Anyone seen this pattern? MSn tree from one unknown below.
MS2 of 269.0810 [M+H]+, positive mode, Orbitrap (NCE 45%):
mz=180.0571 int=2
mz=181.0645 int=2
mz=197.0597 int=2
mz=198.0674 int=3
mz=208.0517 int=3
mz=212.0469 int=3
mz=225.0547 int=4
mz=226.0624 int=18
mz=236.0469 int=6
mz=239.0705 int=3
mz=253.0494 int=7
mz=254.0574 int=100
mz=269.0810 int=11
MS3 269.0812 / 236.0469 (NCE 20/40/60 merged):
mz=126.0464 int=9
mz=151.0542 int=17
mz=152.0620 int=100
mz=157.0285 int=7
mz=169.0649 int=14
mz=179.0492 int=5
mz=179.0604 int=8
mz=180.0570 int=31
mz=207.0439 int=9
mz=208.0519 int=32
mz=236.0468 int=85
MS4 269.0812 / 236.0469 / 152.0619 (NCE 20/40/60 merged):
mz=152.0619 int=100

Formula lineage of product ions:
C16H13O4+, minus CH5O gives C15H8O3+
{"formula": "C16H12O4", "np_class": "Polyketides > Polycyclic aromatic polyketides > Anthraquinones and anthrones", "smiles": "COc1c(C)c(O)cc2c1C(=O)c1ccccc1C2=O", "name": "Rubiadin 1-methyl ether", "reported_from": "Morinda lucida, Morinda citrifolia, Gynochthodes officinalis, Prismatomeris tetrandra and others"}
